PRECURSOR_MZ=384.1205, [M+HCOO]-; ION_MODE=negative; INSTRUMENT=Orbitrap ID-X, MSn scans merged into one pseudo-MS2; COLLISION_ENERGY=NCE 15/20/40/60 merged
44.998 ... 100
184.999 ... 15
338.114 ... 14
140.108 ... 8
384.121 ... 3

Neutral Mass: 339.1217
Formula: C16H19F2N3OS
Fragments: 338.114 C16H18F2N3OS-, 184.999 C7H3F2N2S-, 140.108 C8H14NO-
Smiles: CC(C)(C)NC(=O)C1CCN(c2nc3c(F)cc(F)cc3s2)C1
